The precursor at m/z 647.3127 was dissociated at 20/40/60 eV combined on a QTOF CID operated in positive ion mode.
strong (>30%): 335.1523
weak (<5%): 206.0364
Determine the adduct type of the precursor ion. [2M+Na]+
Deduce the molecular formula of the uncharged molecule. C14H24N4O2S
How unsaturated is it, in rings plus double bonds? 5
Structural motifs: methoxy; urea
Output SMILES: COCC1(CNC(=O)NCc2nnc(C(C)C)s2)CCC1
